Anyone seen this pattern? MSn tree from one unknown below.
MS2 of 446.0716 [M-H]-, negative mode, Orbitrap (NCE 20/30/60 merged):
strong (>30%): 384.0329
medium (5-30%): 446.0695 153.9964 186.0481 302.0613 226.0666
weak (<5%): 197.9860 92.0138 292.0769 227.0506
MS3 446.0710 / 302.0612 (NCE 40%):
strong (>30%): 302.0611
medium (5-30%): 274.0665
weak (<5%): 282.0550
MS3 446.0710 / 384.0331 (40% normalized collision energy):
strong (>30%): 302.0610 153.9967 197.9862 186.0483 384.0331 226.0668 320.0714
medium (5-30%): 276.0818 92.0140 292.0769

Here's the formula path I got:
C21H17FNO7S-, minus C2H6O2 gives C19H11FNO5S-
{"formula": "C21H18FNO7S", "smiles": "O=C(OCCO)c1ccc(NS(=O)(=O)c2cccc(-c3cc(F)ccc3O)c2)cc1O"}
